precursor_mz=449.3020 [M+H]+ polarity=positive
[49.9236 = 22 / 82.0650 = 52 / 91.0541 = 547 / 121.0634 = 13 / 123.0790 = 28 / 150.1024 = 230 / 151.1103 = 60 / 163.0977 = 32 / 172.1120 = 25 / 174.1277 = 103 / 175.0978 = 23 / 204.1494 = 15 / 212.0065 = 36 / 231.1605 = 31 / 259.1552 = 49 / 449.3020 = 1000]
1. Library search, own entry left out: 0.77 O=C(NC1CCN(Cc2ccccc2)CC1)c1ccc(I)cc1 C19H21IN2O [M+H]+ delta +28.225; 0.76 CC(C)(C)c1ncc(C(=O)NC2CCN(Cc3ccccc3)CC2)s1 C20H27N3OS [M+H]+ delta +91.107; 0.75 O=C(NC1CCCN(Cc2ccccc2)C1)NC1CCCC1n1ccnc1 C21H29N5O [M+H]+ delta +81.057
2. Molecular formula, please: C26H36N6O
3. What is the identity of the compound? N-(1-BENZYLPIPERIDIN-4-YL)-1-[4-(PYRROLIDIN-1-YL)PYRIMIDIN-5-YL]PIPERIDINE-4-CARBOXAMIDE
4. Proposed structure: O=C(NC1CCN(Cc2ccccc2)CC1)C1CCN(c2cncnc2N2CCCC2)CC1
5. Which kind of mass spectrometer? Orbitrap ID-X
6. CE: stepped or merged NCE 15/20/60
